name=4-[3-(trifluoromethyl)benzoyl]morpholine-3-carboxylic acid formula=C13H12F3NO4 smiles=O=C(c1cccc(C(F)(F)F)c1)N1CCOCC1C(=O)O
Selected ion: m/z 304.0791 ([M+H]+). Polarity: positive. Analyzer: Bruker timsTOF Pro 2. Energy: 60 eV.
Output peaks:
145.0256 = 1.00
173.0220 = 0.28
173.0323 = 0.14
213.1002 = 0.03
Ion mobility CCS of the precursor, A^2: 160.5
